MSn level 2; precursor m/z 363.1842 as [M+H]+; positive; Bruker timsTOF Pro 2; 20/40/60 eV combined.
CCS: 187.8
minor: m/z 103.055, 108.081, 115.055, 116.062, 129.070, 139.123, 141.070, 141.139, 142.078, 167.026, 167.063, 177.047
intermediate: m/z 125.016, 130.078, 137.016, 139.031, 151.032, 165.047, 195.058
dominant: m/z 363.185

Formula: C20H27ClN2O2
Predicted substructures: amide, secondary amine, benzene ring, piperidine, pyrrolidine, aryl chloride
SMILES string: O=C(N1CCCC2(CCNC2)C1)C1(c2ccc(Cl)cc2)CCOCC1
